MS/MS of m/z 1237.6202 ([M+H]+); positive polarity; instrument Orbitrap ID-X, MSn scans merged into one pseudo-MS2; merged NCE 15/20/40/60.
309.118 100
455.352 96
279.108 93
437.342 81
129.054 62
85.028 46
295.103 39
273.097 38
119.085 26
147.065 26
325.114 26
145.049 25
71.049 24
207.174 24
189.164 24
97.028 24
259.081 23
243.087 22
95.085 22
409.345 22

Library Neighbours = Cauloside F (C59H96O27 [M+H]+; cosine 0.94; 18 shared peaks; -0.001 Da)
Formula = C59H96O27
Precursor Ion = C59H97O27+
Class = Prenol lipids / Terpene glycosides
Np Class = Terpenoids; Triterpenoids
Name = leiyemudanoside B
Smiles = CC1OC(OC2C(CO)OC(OCC3OC(OC(=O)C45CCC(C)(C)CC4C4=CCC6C7(C)CCC(OC8OCC(O)C(OC9OC(CO)C(O)C(O)C9O)C8O)C(C)(CO)C7CCC6(C)C4(C)CC5)C(O)C(O)C3O)C(O)C2O)C(O)C(O)C1O
Main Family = Lardizabalaceae
